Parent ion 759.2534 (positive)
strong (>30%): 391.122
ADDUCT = [2M+Na]+
FORMULA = C16H21FN4O3S
RDBE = 8
INSTRUMENT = Bruker timsTOF Pro 2
COLLISION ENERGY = stepped 20/40/60 eV
CCS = 278.9
